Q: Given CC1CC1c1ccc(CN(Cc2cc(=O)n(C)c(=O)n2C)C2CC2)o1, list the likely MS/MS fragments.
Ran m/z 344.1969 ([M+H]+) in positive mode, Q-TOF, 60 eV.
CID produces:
69.0336=0.25; 77.0387=0.26; 79.0544=0.23; 91.0543=0.66; 95.0497=0.09; 96.0443=0.09; 105.0701=0.11; 107.0491=0.38; 120.0572=0.11; 125.0711=0.21; 135.0808=1.00; 141.0664=0.09
